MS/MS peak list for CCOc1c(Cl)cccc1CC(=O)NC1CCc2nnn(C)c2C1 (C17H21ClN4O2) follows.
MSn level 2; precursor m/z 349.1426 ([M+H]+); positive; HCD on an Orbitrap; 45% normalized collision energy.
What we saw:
222.1223 -> I=0.028, 196.1077 -> I=0.141, 179.0926 -> I=0.040 C8H11N4O+, 178.0415 -> I=0.081 C10H9ClN+, 169.0407 -> I=0.032 C9H10ClO+, 169.0047 -> I=0.117 C8H6ClO2+, 164.0819 -> I=0.029 C8H10N3O+, 153.1131 -> I=0.058 C7H13N4+, 151.0736 -> I=0.101, 141.0096 -> I=0.102 C7H6ClO+, 136.0865 -> I=1.000 C7H10N3+, 108.0804 -> I=0.699, 106.0647 -> I=0.035, 97.0757 -> I=0.054, 93.0569 -> I=0.177 C6H7N+, 86.0596 -> I=0.058 C4H8NO+, 84.0804 -> I=0.064 C5H10N+, 70.0648 -> I=0.036 C4H8N+, 67.0538 -> I=0.053, 56.0492 -> I=0.039 C3H6N+
